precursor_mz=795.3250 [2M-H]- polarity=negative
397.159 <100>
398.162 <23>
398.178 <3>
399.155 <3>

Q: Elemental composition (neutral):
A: C22H26N2O3S
Q: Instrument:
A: Bruker timsTOF Pro 2
Q: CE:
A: 40 eV
Q: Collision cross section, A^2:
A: 273.2
